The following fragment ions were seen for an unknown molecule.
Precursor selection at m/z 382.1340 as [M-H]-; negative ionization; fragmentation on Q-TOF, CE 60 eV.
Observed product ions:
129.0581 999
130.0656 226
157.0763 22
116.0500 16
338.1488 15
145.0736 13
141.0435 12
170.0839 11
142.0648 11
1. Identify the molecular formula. C21H22ClN3O2
2. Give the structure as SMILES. O=C(O)c1ccc(CN2CCN(Cc3cc4ccccc4[nH]3)CC2)cc1Cl
